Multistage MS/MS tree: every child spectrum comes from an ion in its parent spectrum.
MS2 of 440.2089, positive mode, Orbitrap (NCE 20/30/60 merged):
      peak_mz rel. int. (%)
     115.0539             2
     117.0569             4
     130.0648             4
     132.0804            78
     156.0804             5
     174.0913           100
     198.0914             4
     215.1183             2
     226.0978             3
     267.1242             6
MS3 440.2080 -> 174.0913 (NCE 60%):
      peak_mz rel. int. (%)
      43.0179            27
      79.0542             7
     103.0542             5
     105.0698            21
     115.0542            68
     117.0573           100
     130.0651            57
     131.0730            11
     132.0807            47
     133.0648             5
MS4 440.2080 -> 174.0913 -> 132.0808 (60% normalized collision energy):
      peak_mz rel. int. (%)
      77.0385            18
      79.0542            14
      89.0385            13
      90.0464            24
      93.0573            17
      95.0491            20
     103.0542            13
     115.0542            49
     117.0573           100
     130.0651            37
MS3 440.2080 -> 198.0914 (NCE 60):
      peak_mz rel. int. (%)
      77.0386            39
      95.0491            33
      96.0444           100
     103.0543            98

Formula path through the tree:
C26H26N5O2+ -(C15H14N4O)-> C11H12NO+ -(C2H2O)-> C9H10N+
1. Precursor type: [M+H]+
2. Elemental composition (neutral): C26H25N5O2
3. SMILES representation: CC(=O)N1CCC(NC(=O)c2cc(-c3ccccc3)nc3c2c(C)nn3C)c2ccccc21
